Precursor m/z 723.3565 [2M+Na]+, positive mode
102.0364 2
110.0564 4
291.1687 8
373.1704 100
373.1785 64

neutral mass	350.1842
formula	C18H26N2O5
smiles	COc1cc(CN2CCCC(O)(CC(=O)N(C)C)C2)cc2c1OCO2
name	2-{3-hydroxy-1-[(7-methoxy-1,3-dioxaindan-5-yl)methyl]piperidin-3-yl}-N,N-dimethylacetamide
instrument	Bruker timsTOF Pro 2
collision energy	40 eV
ccs	254.5
